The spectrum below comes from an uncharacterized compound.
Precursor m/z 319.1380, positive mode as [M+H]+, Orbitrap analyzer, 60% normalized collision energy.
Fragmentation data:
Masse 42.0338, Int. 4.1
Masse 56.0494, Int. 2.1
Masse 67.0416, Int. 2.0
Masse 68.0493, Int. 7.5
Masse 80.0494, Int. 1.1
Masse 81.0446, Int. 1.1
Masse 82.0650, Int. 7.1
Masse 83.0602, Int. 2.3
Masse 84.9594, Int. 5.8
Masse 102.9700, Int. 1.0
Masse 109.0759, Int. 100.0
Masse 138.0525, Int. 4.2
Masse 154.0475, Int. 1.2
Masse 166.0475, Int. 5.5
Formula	C13H17F3N4O2
Smiles	C1C(C(F)(F)F)C(C(N)=O)CN1C(=O)C(C)c1cnn(C)c1
